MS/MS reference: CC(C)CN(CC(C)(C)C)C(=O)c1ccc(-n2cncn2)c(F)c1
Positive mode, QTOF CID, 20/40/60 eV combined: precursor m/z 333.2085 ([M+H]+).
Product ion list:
333.209 (1.00) 163.055 (0.57) 263.131 (0.13) 190.042 (0.08) 207.068 (0.08) 277.146 (0.06) 219.068 (0.05) 136.044 (0.03)
Collision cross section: 193.5
